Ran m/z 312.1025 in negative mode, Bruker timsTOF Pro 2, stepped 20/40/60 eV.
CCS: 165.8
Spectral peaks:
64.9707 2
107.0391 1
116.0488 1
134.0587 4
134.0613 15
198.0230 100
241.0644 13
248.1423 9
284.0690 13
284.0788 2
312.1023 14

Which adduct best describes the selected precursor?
[M-H]-
exact_mass_neutral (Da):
313.1096
Best-matching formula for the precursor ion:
C13H18N3O4S-
Peak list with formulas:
284.0690 C11H14N3O4S-, 241.0644 C10H13N2O3S-, 198.0230 C8H8NO3S-, 134.0613 C8H8NO-
Identify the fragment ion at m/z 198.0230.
C8H8NO3S-
Mass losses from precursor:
C2H4 (ethylene) to 284.0690
What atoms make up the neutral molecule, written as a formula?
C13H19N3O4S
Rings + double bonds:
6
Which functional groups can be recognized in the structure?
amide; sulfonamide; benzene ring
Structural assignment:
CCN(CC(=O)NC)S(=O)(=O)c1ccc(C)c(C(N)=O)c1
Identify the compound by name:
5-{ethyl[(methylcarbamoyl)methyl]sulfamoyl}-2-methylbenzamide
